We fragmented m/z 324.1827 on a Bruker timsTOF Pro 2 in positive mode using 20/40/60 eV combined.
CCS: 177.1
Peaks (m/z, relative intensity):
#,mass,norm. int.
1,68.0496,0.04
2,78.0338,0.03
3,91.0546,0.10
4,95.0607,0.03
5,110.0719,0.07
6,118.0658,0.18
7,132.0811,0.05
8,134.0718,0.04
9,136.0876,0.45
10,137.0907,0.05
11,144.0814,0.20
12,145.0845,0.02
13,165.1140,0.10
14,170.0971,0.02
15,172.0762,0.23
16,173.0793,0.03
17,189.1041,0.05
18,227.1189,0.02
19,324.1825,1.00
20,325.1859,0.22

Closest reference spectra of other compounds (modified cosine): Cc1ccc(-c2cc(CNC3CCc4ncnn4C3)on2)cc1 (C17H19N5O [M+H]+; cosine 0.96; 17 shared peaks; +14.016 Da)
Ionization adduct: [M+H]+
Formulas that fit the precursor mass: C18H21N5O (+2.5 ppm), C15H25N5OS (-7.9 ppm), C15H31ClNO2P (-8.3 ppm); 22 CHNOPSFCl formulas within 10 ppm
Write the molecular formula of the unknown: C18H21N5O
Note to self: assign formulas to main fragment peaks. 189.1041 C11H13N2O+; 172.0762 C11H10NO+; 165.1140 C8H13N4+; 144.0814 C10H10N+; 136.0876 C7H10N3+; 118.0658 C8H8N+; 110.0719 C5H8N3+; 91.0546 C7H7+
Best-matching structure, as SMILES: Cc1ccc(-c2cc(CNC3CCc4nc(C)nn4C3)on2)cc1
